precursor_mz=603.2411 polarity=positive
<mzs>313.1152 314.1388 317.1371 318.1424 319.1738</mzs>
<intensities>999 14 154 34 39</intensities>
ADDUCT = [2M+Na]+
FORMULA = C15H18N2O4
FRAGMENTS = 313.1152 C15H18N2NaO4+
INSTRUMENT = Bruker timsTOF Pro 2
COLLISION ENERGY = 20 eV
CCS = 230.8
